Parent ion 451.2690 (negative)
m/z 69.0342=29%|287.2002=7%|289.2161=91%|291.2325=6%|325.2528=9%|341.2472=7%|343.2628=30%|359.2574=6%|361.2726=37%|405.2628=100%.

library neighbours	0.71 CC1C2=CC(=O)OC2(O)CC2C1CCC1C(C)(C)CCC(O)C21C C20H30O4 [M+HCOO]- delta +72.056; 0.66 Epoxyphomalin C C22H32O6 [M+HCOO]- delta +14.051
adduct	[M+HCOO]-
neutral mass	406.2719
candidate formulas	C18H31FN10 (-2.3 ppm), C24H38O5 (-2.8 ppm), C28H38S (+3.4 ppm); 15 CHNOPSFCl formulas within 5 ppm
formula	C24H38O5
np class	Terpenoids > Steroids
smiles	CC(CCC(=O)O)C1CCC2C3C(O)CC4CC(=O)CCC4(C)C3CC(O)C12C
name	7 alpha,12alpha-Dihydroxy-3-ketocholanic acid
reported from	Pimelobacter simplex
instrument	Orbitrap ID-X
collision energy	NCE 60
